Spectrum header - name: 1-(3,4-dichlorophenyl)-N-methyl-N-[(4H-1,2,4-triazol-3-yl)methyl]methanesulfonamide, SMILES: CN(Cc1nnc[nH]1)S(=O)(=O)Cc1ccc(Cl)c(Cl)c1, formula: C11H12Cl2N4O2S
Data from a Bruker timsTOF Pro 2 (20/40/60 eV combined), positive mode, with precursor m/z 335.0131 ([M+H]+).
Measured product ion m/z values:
mz: [89.039, 111.067, 123.000, 158.977, 228.010, 271.052]
intensity: [27, 66, 108, 999, 28, 146]
annotation: ["C7H5+", "C4H7N4+", "C7H4Cl+", null, null, null]
Collision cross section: 168.9
